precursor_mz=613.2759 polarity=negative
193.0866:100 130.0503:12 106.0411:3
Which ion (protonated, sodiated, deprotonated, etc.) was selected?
[2M-H]-
Exact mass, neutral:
307.1420
Formula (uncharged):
C16H21NO5
Fragmentation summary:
130.0503 C5H8NO3-
Can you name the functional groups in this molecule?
carboxylic acid, amide, methoxy, benzene ring, morpholine
Which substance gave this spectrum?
4-[4-(4-methoxyphenyl)butanoyl]morpholine-3-carboxylic acid
Q: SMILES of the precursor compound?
COc1ccc(CCCC(=O)N2CCOCC2C(=O)O)cc1
MS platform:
Bruker timsTOF Pro 2
Collision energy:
60 eV
CCS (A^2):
237.4
